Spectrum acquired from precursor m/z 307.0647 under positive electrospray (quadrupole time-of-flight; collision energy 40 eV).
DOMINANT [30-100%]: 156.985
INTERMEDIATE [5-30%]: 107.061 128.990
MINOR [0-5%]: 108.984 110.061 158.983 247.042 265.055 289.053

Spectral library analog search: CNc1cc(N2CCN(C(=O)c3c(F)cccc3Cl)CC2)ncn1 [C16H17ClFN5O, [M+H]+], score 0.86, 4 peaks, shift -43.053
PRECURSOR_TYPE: [M+H]+
Candidate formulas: C12H15FO6S (+0.3 ppm), C15H12ClFN2O2 (+0.9 ppm), C14H15N2O2PS (-5.8 ppm), C12H10N4O6 (-8.5 ppm); 71 CHNOPSFCl formulas within 10 ppm
Determine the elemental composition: C15H12ClFN2O2
Determine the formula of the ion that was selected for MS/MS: C15H13ClFN2O2+
Elucidated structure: CC(=O)Nc1ccc(NC(=O)c2c(F)cccc2Cl)cc1
